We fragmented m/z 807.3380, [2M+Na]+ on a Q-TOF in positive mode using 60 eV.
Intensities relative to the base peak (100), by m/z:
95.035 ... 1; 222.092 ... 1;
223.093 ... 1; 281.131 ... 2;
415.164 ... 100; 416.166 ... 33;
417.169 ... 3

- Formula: C23H24N2O4
- Composition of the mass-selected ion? C46H48N4NaO8+
- SMILES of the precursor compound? COc1ccc2cc(CN(C)C(=O)CNC(=O)COc3ccccc3)ccc2c1
